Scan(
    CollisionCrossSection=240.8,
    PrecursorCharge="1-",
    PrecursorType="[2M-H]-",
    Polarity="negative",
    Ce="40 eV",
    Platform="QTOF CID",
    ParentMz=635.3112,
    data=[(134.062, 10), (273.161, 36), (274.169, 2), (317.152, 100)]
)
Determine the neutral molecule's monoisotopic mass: 318.1580. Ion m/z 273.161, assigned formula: C16H21N2O2-. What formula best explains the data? C17H22N2O4. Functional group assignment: carboxylic acid, amide, lactam, benzene ring. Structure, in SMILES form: c1(C(=O)NC2CCN(C(C(=O)O)C(C)C)C2=O)ccccc1C.
